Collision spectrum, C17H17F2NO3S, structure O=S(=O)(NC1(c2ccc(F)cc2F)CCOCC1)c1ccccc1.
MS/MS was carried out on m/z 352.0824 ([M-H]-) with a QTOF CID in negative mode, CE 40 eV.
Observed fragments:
peak(208.044, 1.00)
peak(113.020, 0.57)
peak(93.014, 0.41)
peak(91.055, 0.21)
peak(144.082, 0.09)
peak(141.002, 0.04)
peak(63.961, 0.03)
peak(73.008, 0.02)
CCS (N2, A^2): 171.1
